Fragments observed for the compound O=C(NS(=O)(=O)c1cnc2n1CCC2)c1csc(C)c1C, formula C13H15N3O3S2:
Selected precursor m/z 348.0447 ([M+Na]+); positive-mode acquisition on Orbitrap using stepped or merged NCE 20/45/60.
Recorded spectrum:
m/z (Th):
57.0697 58.9947 111.0259 139.0210 210.0314 236.0110 348.0446
abundance:
33 70 96 586 34 27 999
ion:
- - [C6H7S+] [C7H7OS+] [C6H9N3NaO2S+] [C7H7N3NaO3S+] [C13H15N3NaO3S2+]
